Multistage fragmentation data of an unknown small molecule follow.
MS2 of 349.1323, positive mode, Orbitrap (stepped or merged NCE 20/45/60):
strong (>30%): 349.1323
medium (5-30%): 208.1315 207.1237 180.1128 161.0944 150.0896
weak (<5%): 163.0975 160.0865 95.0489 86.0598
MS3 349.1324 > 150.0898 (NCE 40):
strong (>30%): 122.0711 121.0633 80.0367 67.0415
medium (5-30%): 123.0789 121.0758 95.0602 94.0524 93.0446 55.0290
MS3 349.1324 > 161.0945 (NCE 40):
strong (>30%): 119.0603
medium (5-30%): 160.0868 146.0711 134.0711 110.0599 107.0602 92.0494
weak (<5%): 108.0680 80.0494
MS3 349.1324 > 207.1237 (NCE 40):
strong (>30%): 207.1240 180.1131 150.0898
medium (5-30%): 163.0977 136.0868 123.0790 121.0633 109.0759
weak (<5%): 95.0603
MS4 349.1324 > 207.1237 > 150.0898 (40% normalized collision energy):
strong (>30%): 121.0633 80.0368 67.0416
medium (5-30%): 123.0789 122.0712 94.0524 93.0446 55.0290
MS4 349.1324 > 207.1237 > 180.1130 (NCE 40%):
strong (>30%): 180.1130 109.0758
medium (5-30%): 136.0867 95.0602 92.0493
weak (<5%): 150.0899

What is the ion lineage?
C16H21N4O3S+ -(C9H11O3S)-> C7H10N4+
C16H21N4O3S+ -(C7H10NO3S)-> C9H11N3+
C16H21N4O3S+ -(C6H6O2S)-> C10H15N4O+ -(C3H5O)-> C7H10N4+
C16H21N4O3S+ -(C6H6O2S)-> C10H15N4O+ -(CHN)-> C9H14N3O+
Fragmented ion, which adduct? [M+H]+. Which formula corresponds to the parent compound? C16H20N4O3S. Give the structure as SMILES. Cc1cc(N2CCOCC2)nc(CNS(=O)(=O)c2ccccc2)n1.
